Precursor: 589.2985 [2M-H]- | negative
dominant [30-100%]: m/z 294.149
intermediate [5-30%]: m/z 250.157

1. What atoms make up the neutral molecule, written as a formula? C14H21N3O4
2. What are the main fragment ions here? 250.157 C13H20N3O2-
3. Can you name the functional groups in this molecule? carboxylic acid; amide; pyrrolidine; pyrazole
4. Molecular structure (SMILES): N1(C(=O)COc2c(C)nn(C)c2C)CCCC1CC(=O)O
5. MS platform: Bruker timsTOF Pro 2
6. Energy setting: 20 eV
7. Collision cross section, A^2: 235.5
